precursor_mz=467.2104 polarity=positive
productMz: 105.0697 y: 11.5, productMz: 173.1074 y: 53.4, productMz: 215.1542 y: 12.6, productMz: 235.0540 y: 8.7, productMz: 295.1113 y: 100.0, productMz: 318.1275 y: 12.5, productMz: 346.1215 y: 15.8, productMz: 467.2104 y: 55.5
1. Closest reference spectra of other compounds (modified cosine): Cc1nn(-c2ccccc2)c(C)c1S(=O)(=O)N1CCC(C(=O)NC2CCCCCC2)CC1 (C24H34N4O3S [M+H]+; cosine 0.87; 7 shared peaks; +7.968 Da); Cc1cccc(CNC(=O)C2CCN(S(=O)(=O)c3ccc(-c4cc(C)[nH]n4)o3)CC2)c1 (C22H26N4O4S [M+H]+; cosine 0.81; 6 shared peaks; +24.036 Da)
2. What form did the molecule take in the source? [M+H]+
3. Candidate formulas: C20H30F4N4O2S (+1.2 ppm), C25H30N4O3S (-1.6 ppm), C15H35ClN4O10 (-2.2 ppm), C20H33F2N2O6P (-2.8 ppm), C13H33F2N8O4PS (-4.3 ppm); 111 CHNOPSFCl formulas within 5 ppm
4. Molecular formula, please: C25H30N4O3S
5. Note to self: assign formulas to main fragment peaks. 346.1215 C17H20N3O3S+, 295.1113 C14H19N2O3S+, 215.1542 C14H19N2+, 173.1074 C11H13N2+, 105.0697 C8H9+
6. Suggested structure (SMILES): Cc1nn(-c2ccccc2)c(C)c1S(=O)(=O)N1CCC(C(=O)NCCc2ccccc2)CC1
7. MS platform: Orbitrap ID-X
8. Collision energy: NCE 20%
